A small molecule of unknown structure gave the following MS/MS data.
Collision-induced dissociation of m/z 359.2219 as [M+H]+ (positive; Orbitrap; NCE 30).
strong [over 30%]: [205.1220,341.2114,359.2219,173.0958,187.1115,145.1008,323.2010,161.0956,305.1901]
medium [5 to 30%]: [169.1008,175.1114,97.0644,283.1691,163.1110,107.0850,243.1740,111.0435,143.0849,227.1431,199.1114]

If [M+H]+ is correct, the neutral compound is 359.2219 - 1.0073 = 358.2146 Da.
Candidates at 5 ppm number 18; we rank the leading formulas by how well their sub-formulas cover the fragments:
C22H30O4 +0.6 ppm, 89%
C15H30N6O2S -1.3 ppm, 65%
C15H27FN6O3 +4.9 ppm, 54%
C12H28F2N6O4 +1.7 ppm, 52%
The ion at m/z 227.1431 discriminates the candidates: C22H30O4 gives C16H19O+, while C15H30N6O2S offers no subformula.
Assigned: C22H30O4; ppm error +0.6; rings + double bonds 8.
Fragment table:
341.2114 C22H29O3+, loss of water (H2O)
323.2010 C22H27O2+, loss of two waters (H4O2)
305.1901 C22H25O+, loss of H6O3
205.1220 C13H17O2+, loss of C9H14O2
187.1115 C13H15O+, loss of C9H16O3
173.0958 C12H13O+, loss of C10H18O3
169.1008 C13H13+, loss of C9H18O4
161.0956 C11H13O+, loss of C11H18O3
145.1008 C11H13+, loss of C11H18O4
Structural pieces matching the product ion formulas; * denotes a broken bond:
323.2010 *C(=O)CCC1(*)CCC2C3C=CC4=CC(=O)CCC4(C)C3CCC21C
187.1115 *CCC1C(*)C=CC2=CC(=O)CCC21C
173.0958 *CC1C(*)C=CC2=CC(=O)CCC21C
161.0956 *C1C=CC2=CC(=O)CCC2(C)C1*
So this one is Canrenoic acid, C22H30O4, with SMILES CC12CCC(=O)C=C1C=CC1C2CCC2(C)C1CCC2(O)CCC(=O)O.
